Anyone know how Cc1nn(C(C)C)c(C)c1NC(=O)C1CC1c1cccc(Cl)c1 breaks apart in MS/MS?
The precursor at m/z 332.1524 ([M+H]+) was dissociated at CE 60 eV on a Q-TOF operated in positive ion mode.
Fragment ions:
95.061:14 110.072:3 115.055:47 116.063:46 125.016:4 126.047:3 143.050:4 144.058:100 149.016:2 151.032:5 161.016:10
CCS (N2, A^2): 192.5
